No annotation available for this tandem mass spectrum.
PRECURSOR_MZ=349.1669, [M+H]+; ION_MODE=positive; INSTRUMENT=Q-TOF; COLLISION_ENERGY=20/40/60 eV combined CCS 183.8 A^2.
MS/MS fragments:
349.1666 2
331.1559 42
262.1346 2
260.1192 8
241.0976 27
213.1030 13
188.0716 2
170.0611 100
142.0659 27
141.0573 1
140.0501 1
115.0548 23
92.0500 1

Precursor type [M+H]+; M(neutral) = 349.1669 - 1.0073 = 348.1596 Da.
The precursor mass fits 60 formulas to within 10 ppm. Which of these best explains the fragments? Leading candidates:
C17H21FN4O3 -0.4 ppm, 96%
C18H25N2O3P -1.9 ppm, 100%
C19H25ClN2O2 -2.4 ppm, 89%
C11H22FN8O2P +2.5 ppm, 100%
C20H20N4O2 +2.9 ppm, 100%
Result: C20H20N4O2 (+2.9 ppm, RDBE 13). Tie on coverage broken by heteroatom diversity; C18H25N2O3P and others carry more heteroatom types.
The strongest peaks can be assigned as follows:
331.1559 C20H19N4O+, loss of water (H2O)
241.0976 C14H13N2O2+, loss of C6H8N2
213.1030 C13H13N2O+, loss of C7H8N2O
170.0611 C11H8NO+, loss of C9H13N3O
142.0659 C10H8N+, loss of C10H13N3O2
Here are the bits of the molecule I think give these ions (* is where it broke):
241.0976 *C(=O)CN(C)C(=O)c1cccc2ccc(C)nc12
213.1030 *CN(C)C(=O)c1cccc2ccc(C)nc12
170.0611 *C(=O)c1cccc2ccc(C)nc12
142.0659 *c1cccc2ccc(C)nc12
Our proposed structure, Cc1ccc(NC(=O)CN(C)C(=O)c2cccc3ccc(C)nc23)nc1, matches the formula C20H20N4O2.
